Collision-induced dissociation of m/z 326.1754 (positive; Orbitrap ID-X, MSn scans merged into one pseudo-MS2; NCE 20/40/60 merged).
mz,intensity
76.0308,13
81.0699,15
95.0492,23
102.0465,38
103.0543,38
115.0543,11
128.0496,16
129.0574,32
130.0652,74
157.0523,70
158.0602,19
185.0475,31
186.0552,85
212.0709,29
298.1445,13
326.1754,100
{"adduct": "[M+H]+", "formula": "C20H23NO3", "fragments": "212.0709 C13H10NO2+, 186.0552 C11H8NO2+, 185.0475 C11H7NO2+, 158.0602 C10H8NO+, 157.0523 C10H7NO+, 130.0652 C9H8N+, 129.0574 C9H7N+, 95.0492 C6H7O+", "groups": "ketone, methoxy, benzene ring, pyridine", "smiles": "COC1CCC(C(=O)c2ccc3nc4c(cc3c2)CCCO4)CC1"}
